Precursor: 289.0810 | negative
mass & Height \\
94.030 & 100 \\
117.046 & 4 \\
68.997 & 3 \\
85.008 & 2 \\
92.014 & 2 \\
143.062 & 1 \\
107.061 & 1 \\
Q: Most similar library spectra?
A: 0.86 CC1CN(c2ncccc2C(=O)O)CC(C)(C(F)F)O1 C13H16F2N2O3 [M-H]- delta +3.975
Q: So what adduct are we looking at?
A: [M-H]-
Q: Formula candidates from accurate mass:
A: C12H13F3N2O3 (+1.5 ppm), C13H20FO2PS (-7.9 ppm), C20H12F2 (-8.4 ppm); 43 CHNOPSFCl formulas within 10 ppm
Q: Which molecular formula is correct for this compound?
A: C12H13F3N2O3
Q: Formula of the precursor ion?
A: C12H12F3N2O3-
Q: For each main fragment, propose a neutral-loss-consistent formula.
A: 117.046 C7H5N2-; 94.030 C5H4NO-
Q: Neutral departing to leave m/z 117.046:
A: C5H7F3O3
Q: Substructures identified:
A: carboxylic acid; pyridine; morpholine; trifluoromethyl
Q: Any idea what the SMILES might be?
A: O=C(O)c1cccnc1N1CCOC(CC(F)(F)F)C1
Q: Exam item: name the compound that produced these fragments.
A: 2-[2-(2,2,2-trifluoroethyl)morpholin-4-yl]pyridine-3-carboxylic acid
Q: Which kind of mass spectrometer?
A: Bruker timsTOF Pro 2
Q: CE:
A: 60 eV
Q: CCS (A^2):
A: 159.5
